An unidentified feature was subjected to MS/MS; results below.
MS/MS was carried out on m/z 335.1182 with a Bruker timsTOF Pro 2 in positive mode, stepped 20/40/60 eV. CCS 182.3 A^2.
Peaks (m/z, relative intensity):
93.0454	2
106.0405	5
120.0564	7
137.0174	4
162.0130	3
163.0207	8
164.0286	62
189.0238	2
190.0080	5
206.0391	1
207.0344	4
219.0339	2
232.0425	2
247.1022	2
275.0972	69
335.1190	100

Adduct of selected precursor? [M+H]+. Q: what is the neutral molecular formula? C15H18N4O3S. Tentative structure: CC(C)(C)C(NC(=O)c1cnc(-c2ncccn2)s1)C(=O)OC.
